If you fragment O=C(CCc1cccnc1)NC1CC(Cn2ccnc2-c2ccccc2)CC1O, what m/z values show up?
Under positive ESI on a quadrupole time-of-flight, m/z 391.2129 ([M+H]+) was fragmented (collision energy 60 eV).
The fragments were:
#mass	RelativeIntensity %
77.039	17
78.034	4
79.055	22
80.050	6
81.057	10
92.050	10
93.058	11
96.082	46
97.065	8
104.050	11
106.066	53
114.092	5
118.067	3
134.061	51
145.077	100
151.087	24
